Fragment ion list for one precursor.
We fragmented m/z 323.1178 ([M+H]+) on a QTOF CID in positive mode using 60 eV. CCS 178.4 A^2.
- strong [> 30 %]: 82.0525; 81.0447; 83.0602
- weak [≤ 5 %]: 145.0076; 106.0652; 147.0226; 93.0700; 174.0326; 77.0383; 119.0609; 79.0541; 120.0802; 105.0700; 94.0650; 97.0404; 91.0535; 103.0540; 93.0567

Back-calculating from [M+H]+, 323.1178 - 1.0073 yields a neutral mass of 322.1105 Da.
60 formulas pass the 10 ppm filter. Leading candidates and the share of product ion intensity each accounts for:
C14H15F5N2O +0.2 ppm, 100%
C12H12F2N8O +1.0 ppm, 100%
C14H18N4O3S +1.7 ppm, 98%
C11H19FN4O4S -1.8 ppm, 100%
C19H15FN2O2 -3.8 ppm, 100%
C14H18N4O3S or C14H15F5N2O? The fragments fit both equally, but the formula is C14H18N4O3S (+1.7 ppm, RDBE 8).
Assigned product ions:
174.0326 C5H8N3O2S+, loss of C9H11NO
145.0076 C4H5N2O2S+, loss of C10H14N2O
106.0652 C7H8N+, loss of C7H11N3O3S
93.0700 C7H9+, loss of C7H10N4O3S
83.0602 C4H7N2+, loss of C10H12N2O3S
82.0525 C4H6N2+, loss of C10H13N2O3S
81.0447 C4H5N2+, loss of C10H14N2O3S
Matched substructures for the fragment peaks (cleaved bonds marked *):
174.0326 *CNS(=O)(=O)c1cn(C)cn1
145.0076 *S(=O)(=O)c1cn(C)cn1
106.0652 *Cc1ccc(N*)cc1
93.0700 *Cc1ccc(*)cc1
In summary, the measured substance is CCc1ccc(NC(=O)CNS(=O)(=O)c2cn(C)cn2)cc1, of composition C14H18N4O3S.
